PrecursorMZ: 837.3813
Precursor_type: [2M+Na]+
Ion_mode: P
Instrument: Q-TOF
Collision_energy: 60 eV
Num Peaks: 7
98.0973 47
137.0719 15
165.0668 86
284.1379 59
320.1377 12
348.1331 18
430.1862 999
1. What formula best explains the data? C22H25N5O3
2. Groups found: amide, benzene ring
3. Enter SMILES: c1(C2CC2)noc(CCC(=O)N2CCCCCC2c2noc(-c3ccccc3)n2)n1
